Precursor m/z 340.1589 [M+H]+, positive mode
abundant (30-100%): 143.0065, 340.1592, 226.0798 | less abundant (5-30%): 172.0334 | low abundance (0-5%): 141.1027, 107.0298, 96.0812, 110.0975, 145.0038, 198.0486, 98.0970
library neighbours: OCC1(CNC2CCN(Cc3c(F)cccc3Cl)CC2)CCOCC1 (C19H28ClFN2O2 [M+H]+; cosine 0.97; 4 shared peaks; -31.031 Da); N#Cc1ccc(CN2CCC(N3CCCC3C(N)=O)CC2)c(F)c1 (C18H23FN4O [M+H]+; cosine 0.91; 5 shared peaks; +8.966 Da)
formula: C17H23ClFN3O
fragments: 226.0798 C12H14ClFN+, 172.0334 C8H8ClFN+, 143.0065 C7H5ClF+
smiles: Fc1ccc(Cl)c(CN2CCC(N3CCCC3C(N)=O)CC2)c1
name: 1-{1-[(2-chloro-5-fluorophenyl)methyl]piperidin-4-yl}pyrrolidine-2-carboxamide
instrument: Bruker timsTOF Pro 2
collision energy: stepped 20/40/60 eV
ccs: 171.1
